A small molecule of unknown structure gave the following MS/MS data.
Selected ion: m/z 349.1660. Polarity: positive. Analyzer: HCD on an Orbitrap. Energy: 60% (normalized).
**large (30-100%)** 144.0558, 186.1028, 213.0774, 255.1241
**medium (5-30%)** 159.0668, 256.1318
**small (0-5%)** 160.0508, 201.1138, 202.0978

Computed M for [M+H]+: 349.1660 - 1.0073 = 348.1587
Accurate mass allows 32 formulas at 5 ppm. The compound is C20H20N4O2 (+0.3 ppm, 13 rings plus double bonds).
Product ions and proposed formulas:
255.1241 C14H15N4O+, loss of C6H6O
213.0774 C11H9N4O+, loss of C9H12O
159.0668 C8H7N4+, loss of C12H14O2
Assign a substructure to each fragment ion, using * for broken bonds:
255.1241 *C(C)c1nc(-c2ccc3ncn(CCC)c3c2)no1
The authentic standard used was 6-[5-(1-PHENOXYETHYL)-1,2,4-OXADIAZOL-3-YL]-1-PROPYL-1H-1,3-BENZODIAZOLE, C20H20N4O2, SMILES CCCn1cnc2ccc(-c3noc(C(C)Oc4ccccc4)n3)cc21.
